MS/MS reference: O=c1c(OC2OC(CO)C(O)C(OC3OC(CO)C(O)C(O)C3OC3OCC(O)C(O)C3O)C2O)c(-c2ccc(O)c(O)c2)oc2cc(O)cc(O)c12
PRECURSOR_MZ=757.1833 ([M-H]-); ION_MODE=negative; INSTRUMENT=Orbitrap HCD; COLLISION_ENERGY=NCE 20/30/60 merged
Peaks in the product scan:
271.0235 100 "C14H7O6-", 300.0259 86 "C15H8O7-",
255.0287 51 "C14H7O5-", 299.0181 49 "C15H7O7-",
243.0289 24, 151.0034 20 "C7H3O4-",
595.1296 16 "C26H27O16-", 301.0338 15 "C15H9O7-",
178.9982 8, 227.0342 7,
199.0396 5, 462.0786 5 "C21H18O12-",
254.0210 4 "C14H6O5-", 272.0316 3 "C14H8O6-",
107.0136 3 "C6H3O2-"
